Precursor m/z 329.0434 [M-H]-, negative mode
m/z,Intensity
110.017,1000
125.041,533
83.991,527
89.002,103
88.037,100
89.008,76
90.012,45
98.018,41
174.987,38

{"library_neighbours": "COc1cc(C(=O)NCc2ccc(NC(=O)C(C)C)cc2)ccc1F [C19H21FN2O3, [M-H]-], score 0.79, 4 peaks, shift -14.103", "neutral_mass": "330.0508", "candidate_formulas": "C13H15FN2O3S2 (-0.4 ppm), C10H16FO9P (-2.8 ppm), C11H12F2N6S2 (-7.9 ppm); 106 CHNOPSFCl formulas within 10 ppm", "formula": "C13H15FN2O3S2", "fragments": "174.987 C6H4FO3S-; 125.041 C7H6FO-; 90.012 C6H2O-; 89.002 C6HO-; 83.991 C3H2NS-", "smiles": "CCC(NS(=O)(=O)c1ccc(F)c(OC)c1)c1nccs1", "instrument": "Bruker timsTOF Pro 2", "collision_energy": "60 eV", "ccs": "178.1"}
